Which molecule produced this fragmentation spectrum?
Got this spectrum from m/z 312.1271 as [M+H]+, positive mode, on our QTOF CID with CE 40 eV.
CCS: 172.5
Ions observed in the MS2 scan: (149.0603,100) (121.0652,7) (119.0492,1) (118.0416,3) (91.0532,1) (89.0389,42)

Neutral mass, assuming [M+H]+: 312.1271 - 1.0073 = 311.1198 Da.
Taking C15H21NO4S from the 34 candidates at 10 ppm (+2.2 ppm error, RDBE 6).
Consistent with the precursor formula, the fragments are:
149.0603 C9H9O2+, loss of C6H13NO2S
121.0652 C8H9O+, loss of C7H13NO3S
118.0416 C8H6O+, loss of C7H16NO3S
89.0389 C7H5+, loss of C8H17NO4S
Structural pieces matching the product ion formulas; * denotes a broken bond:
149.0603 *C(=O)c1ccc(COC)cc1
121.0652 *c1ccc(COC)cc1
118.0416 *Cc1ccc(C(*)=O)cc1
89.0389 *Cc1ccc(*)cc1
We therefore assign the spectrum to COCc1ccc(C(=O)N2CCS(=O)(=O)CCC2C)cc1, a compound of formula C15H21NO4S.
